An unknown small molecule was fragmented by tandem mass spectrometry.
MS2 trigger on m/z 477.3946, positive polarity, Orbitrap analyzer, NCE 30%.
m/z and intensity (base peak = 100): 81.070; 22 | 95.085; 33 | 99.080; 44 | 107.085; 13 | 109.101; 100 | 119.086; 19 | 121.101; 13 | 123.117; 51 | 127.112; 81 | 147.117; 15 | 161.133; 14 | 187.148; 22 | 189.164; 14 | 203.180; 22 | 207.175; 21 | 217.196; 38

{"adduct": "[M+H]+", "fragments": "217.196 C16H25+, 127.112 C8H15O+, 123.117 C9H15+, 109.101 C8H13+, 99.080 C6H11O+", "formula": "C30H52O4", "rdbe": "5", "groups": "alcohol; steroid-type tetracycle", "smiles": "CC1(C)CCCC(C)(C2CCC3(C)C2C(O)CC2C4(C)CCC(O)C(C)(C)C4C(O)CC23C)O1", "name": "Panaxatriol"}
